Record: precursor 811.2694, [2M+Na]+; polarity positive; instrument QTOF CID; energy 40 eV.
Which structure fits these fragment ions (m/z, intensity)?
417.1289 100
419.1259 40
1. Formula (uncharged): C18H23ClN4O4
